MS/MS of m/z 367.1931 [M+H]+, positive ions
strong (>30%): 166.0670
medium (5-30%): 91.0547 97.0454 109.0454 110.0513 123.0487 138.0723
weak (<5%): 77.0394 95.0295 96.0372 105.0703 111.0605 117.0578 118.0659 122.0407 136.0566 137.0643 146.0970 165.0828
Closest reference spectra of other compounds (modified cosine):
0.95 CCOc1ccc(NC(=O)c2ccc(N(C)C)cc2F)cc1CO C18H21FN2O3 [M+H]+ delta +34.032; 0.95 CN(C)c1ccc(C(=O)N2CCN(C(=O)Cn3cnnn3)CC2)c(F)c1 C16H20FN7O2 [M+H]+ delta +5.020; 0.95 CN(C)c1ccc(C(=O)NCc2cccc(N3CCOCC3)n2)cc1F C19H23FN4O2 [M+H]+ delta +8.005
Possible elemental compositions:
C21H23FN4O (+0.6 ppm), C14H31N4O3PS (+1.0 ppm), C18H32F2OS2 (-1.2 ppm), C18H24F2N4O2 (-2.5 ppm), C19H33Cl2FO (-9.4 ppm); 56 CHNOPSFCl formulas within 10 ppm
Molecular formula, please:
C21H23FN4O
Note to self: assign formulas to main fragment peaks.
166.0670 C9H9FNO+, 138.0723 C8H9FN+, 123.0487 C7H6FN+
Predicted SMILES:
Cc1ccc(C)c(-n2ncc(NC(=O)c3ccc(N(C)C)cc3F)c2C)c1
What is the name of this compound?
4-(dimethylamino)-N-[1-(2,5-dimethylphenyl)-5-methyl-1H-pyrazol-4-yl]-2-fluorobenzamide
Instrument:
Bruker timsTOF Pro 2
Collision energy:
60 eV
CCS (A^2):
196.5
